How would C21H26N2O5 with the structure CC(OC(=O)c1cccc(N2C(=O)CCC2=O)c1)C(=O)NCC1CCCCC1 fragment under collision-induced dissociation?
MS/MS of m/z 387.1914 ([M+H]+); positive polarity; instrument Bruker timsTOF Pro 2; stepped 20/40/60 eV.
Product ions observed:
m/z | 104.050 | 118.065 | 132.045 | 140.144 | 146.061 | 174.055 | 202.051 | 274.071 | 387.191
RelativeIntensity | 9 | 2 | 26 | 4 | 4 | 13 | 100 | 7 | 3
